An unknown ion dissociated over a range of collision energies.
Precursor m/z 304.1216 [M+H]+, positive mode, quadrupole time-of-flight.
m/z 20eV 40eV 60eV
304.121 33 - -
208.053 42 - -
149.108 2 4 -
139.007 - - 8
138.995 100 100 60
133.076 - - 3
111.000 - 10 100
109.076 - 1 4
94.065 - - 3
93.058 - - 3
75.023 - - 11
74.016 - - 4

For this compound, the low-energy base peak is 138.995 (C7H4ClO+) and the high-energy base peak is 111.000 (C6H4Cl+).
- What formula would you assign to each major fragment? 208.053 C11H11ClNO+, 138.995 C7H4ClO+, 111.000 C6H4Cl+, 75.023 C6H3+
- Provide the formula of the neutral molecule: C16H18ClN3O
- Putative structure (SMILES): Cc1n[nH]c(C)c1C1CCCN1C(=O)c1ccccc1Cl
- Can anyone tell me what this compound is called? 4-[1-(2-chlorobenzoyl)pyrrolidin-2-yl]-3,5-dimethyl-1H-pyrazole
